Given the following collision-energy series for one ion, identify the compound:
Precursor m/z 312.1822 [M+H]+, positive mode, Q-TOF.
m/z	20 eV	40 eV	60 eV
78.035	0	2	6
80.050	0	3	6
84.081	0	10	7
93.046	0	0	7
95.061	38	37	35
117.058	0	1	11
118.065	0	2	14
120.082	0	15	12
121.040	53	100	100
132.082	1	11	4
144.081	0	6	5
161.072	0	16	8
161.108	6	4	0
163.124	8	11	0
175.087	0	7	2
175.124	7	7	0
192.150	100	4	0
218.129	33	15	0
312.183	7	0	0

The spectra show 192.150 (C11H18N3+) as the strongest signal at low energy, with 121.040 (C6H5N2O+) taking its place at high energy.
What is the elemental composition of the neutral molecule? C17H21N5O
Putative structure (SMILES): CN1CCC(CNC(=O)Nc2ccncc2)C1c1cccnc1
